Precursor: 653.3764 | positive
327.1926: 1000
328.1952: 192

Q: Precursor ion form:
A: [2M+H]+
Q: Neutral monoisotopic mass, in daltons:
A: 326.1855
Q: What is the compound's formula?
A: C17H22N6O
Q: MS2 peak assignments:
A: 327.1926 C17H23N6O+
Q: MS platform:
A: Bruker timsTOF Pro 2
Q: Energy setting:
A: 20 eV
Q: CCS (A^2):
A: 240.8
